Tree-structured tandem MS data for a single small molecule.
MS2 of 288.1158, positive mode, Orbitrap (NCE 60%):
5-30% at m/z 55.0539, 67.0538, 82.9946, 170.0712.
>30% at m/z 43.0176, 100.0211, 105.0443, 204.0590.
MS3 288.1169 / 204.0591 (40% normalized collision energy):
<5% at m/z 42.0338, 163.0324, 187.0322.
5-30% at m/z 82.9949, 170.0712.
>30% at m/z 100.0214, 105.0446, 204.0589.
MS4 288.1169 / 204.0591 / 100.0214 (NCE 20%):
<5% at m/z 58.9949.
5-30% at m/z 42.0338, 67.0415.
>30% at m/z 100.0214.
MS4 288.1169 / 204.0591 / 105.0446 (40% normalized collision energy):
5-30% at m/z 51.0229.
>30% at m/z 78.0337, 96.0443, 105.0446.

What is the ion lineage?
C15H18N3OS+, minus C5H8O gives C10H10N3S+
What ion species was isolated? [M+H]+
Molecular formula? C15H17N3OS
Please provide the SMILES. Cc1cc(SCC2CCCO2)nc(-c2ccccn2)n1
